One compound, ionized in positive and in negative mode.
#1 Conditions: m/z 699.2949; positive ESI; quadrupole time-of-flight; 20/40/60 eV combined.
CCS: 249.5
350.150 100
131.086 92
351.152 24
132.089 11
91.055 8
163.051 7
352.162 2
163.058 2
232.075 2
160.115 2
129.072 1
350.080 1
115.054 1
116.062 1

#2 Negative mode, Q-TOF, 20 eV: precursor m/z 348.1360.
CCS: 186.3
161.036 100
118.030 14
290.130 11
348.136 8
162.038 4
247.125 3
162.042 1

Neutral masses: 349.1438 from 699.2949 as [2M+H]+, 349.1433 from 348.1360 as [M-H]-.
Question: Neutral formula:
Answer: C20H19N3O3
Question: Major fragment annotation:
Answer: from the [M-H]- precursor, 290.130 C18H16N3O-; 161.036 C8H5N2O2-; 118.030 C7H4NO-
Question: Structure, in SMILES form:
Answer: O=C(COc1ccc(-c2nnco2)cc1)NC(c1ccccc1)C1CC1
